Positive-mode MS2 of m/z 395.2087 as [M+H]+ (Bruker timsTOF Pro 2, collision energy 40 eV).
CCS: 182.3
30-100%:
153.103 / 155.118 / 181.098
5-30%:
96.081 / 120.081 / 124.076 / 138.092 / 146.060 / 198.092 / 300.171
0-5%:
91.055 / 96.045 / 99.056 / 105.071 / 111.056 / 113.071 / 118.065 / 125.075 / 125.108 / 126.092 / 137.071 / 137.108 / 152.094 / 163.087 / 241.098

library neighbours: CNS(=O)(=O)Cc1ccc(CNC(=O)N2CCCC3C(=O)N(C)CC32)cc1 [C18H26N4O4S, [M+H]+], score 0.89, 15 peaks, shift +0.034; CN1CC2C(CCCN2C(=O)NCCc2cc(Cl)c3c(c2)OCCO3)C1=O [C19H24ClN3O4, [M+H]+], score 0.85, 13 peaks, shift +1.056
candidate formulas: C22H26N4O3 (+2.4 ppm), C18H31FO8 (+2.9 ppm), C17H26F4N4O2 (+5.7 ppm), C18H22N10O (+9.2 ppm); 71 CHNOPSFCl formulas within 10 ppm
formula: C22H26N4O3
fragments: 181.098 C9H13N2O2+, 155.118 C8H15N2O+, 153.103 C8H13N2O+
smiles: CN1CC2C(CCCN2C(=O)NCc2ccc(Cn3ccccc3=O)cc2)C1=O
